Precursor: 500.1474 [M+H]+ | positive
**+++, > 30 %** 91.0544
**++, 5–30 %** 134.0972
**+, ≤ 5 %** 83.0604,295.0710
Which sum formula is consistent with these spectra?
C22H24F3N3O5S
Which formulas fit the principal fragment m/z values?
91.0544 C7H7+
Structure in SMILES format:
c1(COC(=O)NC(C)C(=O)N2CCN(S(=O)(=O)c3cccc(C(F)(F)F)c3)CC2)ccccc1
Instrument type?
Bruker timsTOF Pro 2
Energy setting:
40 eV
Collision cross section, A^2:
213.8
